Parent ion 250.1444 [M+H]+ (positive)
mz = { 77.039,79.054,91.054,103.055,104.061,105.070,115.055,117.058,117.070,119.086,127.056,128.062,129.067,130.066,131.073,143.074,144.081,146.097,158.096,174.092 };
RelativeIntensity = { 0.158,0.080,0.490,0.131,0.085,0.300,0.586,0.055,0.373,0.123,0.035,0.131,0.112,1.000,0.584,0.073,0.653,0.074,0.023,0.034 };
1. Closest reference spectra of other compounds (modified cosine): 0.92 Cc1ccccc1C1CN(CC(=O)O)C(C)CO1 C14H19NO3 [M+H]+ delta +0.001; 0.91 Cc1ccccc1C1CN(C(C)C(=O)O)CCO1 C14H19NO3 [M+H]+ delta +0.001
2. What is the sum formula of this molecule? C14H19NO3
3. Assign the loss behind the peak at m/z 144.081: C4H10O3
4. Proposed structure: Cc1ccccc1C1CN(CCC(=O)O)CCO1
5. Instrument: Bruker timsTOF Pro 2
6. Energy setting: 60 eV
7. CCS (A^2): 158.2
